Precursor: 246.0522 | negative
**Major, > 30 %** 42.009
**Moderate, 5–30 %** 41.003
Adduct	[M-H]-
Formula	C11H9N3O4
Smiles	[N-]=[N+]=NCc1cccc(C(O)=CC(=O)C(=O)O)c1
Name	HIV-1 Integrase Inhibitor
Instrument	Orbitrap ID-X
Collision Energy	60% (normalized)
